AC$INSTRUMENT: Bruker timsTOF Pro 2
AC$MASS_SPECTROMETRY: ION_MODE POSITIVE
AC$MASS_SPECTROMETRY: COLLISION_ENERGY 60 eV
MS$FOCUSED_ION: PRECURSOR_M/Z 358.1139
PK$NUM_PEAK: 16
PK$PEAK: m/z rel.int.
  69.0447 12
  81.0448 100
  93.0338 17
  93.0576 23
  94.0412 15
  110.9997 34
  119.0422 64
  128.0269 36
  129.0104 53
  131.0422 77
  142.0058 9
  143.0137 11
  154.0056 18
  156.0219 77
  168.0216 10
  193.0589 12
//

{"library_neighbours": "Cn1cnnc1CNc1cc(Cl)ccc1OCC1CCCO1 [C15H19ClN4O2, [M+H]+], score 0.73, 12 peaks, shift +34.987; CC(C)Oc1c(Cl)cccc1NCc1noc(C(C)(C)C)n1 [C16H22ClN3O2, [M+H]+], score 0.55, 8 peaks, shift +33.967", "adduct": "[M+H]+", "candidate_formulas": "C15H19NO9 (+1.8 ppm), C16H18ClF2N3O2 (+3.0 ppm), C17H19N5S2 (-4.4 ppm), C10H21FN5O4PS (+8.5 ppm); 91 CHNOPSFCl formulas within 10 ppm", "formula": "C16H18ClF2N3O2", "fragments": "131.0422 C5H5F2N2+; 129.0104 C6H6ClO+; 119.0422 C4H5F2N2+; 110.9997 C6H4Cl+; 81.0448 C4H5N2+", "smiles": "FC(F)n1ccnc1CNc1cc(Cl)ccc1OCC1CCCO1"}
